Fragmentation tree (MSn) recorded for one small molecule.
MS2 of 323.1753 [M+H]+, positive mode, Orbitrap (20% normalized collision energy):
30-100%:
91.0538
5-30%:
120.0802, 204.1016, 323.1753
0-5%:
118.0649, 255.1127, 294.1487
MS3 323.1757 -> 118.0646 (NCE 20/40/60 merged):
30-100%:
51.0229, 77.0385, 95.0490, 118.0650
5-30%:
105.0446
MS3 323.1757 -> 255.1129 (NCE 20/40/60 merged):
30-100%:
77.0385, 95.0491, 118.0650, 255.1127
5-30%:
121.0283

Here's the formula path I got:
C20H23N2O2+ -(C12H15NO2)-> C8H8N+
1. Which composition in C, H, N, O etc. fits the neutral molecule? C20H22N2O2
2. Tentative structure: Cc1cccc(C)c1NC(=O)C1CC(=O)N(Cc2ccccc2)C1
